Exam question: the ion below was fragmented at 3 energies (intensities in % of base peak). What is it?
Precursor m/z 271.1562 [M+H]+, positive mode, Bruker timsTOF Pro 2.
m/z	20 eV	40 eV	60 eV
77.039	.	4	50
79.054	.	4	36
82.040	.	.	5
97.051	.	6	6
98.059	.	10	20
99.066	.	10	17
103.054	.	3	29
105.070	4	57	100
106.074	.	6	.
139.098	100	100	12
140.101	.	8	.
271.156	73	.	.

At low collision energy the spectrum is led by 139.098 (C6H11N4+); at high energy, 105.070 (C8H9+) takes over.
Fragmentation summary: 139.098 C6H11N4+; 105.070 C8H9+; 103.054 C8H7+; 99.066 C3H7N4+; 79.054 C6H7+; 77.039 C6H5+
Formula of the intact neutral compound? C15H18N4O
Molecule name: N-(4-cyclopropyl-5-methyl-4H-1,2,4-triazol-3-yl)-2-(4-methylphenyl)acetamide
Q: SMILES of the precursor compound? Cc1ccc(CC(=O)Nc2nnc(C)n2C2CC2)cc1
